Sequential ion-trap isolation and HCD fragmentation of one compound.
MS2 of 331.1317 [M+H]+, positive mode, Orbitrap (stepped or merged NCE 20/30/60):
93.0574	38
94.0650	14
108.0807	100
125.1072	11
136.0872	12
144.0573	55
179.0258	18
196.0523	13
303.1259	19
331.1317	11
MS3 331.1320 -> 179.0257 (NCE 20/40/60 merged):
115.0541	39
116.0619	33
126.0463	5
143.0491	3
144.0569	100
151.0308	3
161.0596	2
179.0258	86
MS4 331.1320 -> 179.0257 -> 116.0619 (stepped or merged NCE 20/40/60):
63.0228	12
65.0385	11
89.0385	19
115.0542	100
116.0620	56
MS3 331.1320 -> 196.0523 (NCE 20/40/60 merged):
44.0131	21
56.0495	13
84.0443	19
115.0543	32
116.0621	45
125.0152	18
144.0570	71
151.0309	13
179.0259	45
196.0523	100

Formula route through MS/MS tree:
C17H20ClN4O+ -(C7H12N4)-> C10H8ClO+ -(CClO)-> C9H8+
C17H20ClN4O+ -(C7H9N3)-> C10H11ClNO+
1. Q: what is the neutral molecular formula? C17H19ClN4O
2. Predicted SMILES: Cn1nnc2c1CCC(NC(=O)C1CC1c1ccc(Cl)cc1)C2
